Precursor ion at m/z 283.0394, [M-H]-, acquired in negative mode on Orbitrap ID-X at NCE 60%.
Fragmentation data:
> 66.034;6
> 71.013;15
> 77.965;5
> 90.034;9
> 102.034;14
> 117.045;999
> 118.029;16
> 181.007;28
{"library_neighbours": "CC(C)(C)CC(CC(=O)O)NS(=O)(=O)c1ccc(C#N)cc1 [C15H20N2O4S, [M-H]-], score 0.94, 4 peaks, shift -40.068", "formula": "C11H12N2O5S", "smiles": "N#Cc1ccc(S(=O)(=O)NCCC(O)C(=O)O)cc1", "name": "(2S)-4-(4-cyanobenzenesulfonamido)-2-hydroxybutanoic acid"}
